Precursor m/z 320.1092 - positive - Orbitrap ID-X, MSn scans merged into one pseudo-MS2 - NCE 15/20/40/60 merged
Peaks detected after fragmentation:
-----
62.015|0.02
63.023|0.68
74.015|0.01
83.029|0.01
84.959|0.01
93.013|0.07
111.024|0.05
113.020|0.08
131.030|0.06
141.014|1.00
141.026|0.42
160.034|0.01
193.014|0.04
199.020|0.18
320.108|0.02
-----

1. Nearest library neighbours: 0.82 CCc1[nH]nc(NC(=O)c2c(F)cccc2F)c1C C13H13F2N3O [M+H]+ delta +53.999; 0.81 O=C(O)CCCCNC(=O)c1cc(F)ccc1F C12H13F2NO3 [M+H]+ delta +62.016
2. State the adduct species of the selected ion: [M+H]+
3. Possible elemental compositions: C17H15F2NO3 (-0.2 ppm), C11H16F2N5O2P (+3.0 ppm), C12H13N7O4 (-3.1 ppm), C14H22ClNO3S (+3.2 ppm); 31 CHNOPSFCl formulas within 5 ppm
4. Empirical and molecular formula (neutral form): C17H15F2NO3
5. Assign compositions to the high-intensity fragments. 199.020 C9H5F2O3+, 141.014 C7H3F2O+, 131.030 C6H5F2O+, 113.020 C6H3F2+, 93.013 C6H2F+
6. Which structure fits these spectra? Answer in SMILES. CCc1ccc(NC(=O)COC(=O)c2c(F)cccc2F)cc1
